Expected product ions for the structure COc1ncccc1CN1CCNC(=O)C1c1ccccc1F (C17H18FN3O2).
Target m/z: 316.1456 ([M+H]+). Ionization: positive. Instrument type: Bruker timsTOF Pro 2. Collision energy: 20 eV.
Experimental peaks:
       m/z norm. int.        Ion
================================
   92.0504        132
   94.0660         31
  122.0608        999
  193.0783         32 C10H10FN2O+
  288.1514        113 C16H19FN3O+
  316.1459        184 C17H19FN3O2+
